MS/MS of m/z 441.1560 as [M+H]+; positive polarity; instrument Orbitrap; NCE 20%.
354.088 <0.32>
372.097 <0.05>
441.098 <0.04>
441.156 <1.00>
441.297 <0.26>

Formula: C20H23F3N4O2S
Smiles: O=C(c1cccc(C(F)(F)F)c1)N1CCN(c2nc(CN3CCOCC3)cs2)CC1
Name: 4-[(2-{4-[3-(TRIFLUOROMETHYL)BENZOYL]PIPERAZIN-1-YL}-1,3-THIAZOL-4-YL)METHYL]MORPHOLINE
